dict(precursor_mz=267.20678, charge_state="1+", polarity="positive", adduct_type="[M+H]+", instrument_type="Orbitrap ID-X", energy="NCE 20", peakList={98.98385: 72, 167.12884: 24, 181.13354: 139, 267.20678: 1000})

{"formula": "C15H26N2O2", "fragments": "181.13354 C10H17N2O+", "rdbe": "4", "smiles": "CC(C)C1COC(C(C)(C)C2=NC(C(C)C)CO2)=N1"}
